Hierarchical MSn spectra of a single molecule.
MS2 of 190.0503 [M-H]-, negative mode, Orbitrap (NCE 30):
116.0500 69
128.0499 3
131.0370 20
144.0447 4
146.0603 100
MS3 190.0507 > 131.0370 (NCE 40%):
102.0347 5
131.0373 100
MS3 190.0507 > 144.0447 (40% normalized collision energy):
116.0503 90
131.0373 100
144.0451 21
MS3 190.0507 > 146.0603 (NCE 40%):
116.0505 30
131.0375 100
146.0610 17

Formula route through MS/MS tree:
C10H8NO3- -(C2H3O2)-> C8H5NO-
C10H8NO3- -(CH2O2)-> C9H6NO-
C10H8NO3- -(CO2)-> C9H8NO-
Neutral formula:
C10H9NO3
Compound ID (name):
2-(2-oxo-2,3-dihydro-1H-indol-1-yl)acetic acid
Which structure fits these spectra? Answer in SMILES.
O=C(O)CN1C(=O)Cc2ccccc21
